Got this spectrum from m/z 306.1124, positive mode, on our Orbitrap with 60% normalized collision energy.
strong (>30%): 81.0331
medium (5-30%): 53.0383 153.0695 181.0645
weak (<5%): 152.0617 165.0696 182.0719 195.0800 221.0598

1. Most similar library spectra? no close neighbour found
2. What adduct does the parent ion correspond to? [M+H]+
3. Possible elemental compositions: C19H15NO3 (-0.2 ppm), C11H19N3O5S (+1.9 ppm), C12H21ClN3O2P (-2.8 ppm), C10H21ClFNO6 (+3.2 ppm); 25 CHNOPSFCl formulas within 5 ppm
4. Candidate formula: C19H15NO3
5. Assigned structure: O=C(Cc1coc2ccc3ccccc3c12)NCc1ccco1
